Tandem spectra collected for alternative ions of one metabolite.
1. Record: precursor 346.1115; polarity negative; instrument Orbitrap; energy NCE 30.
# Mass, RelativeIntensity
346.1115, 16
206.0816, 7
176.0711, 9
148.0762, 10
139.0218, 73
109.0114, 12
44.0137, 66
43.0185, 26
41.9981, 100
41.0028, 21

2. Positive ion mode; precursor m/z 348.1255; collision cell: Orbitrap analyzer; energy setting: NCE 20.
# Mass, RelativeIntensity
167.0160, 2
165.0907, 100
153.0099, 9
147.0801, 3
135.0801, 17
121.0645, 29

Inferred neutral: 347.1188 from 346.1115 as [M-H]-, 347.1182 from 348.1255 as [M+H]+
{"formula": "C18H21NO4S", "fragments": "from the [M-H]- precursor, 139.0218 C7H7OS-, 44.0137 CH2NO-, 43.0185 C2H3O-, 41.9981 CNO-, 41.0028 C2HO-", "smiles": "COc1ccc(C(CCO)NC(=O)c2cc3c(s2)CCOC3)cc1", "name": "N-[3-hydroxy-1-(4-methoxyphenyl)propyl]-4H,6H,7H-thieno[3,2-c]pyran-2-carboxamide"}
